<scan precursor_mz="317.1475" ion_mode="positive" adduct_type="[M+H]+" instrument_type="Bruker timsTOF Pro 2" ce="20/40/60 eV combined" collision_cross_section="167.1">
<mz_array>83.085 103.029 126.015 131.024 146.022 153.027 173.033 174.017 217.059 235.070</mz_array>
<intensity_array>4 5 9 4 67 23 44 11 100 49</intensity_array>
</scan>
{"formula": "C15H19F3N2O2", "smiles": "O=C(NCCOC1CCCCC1)c1ncccc1C(F)(F)F"}
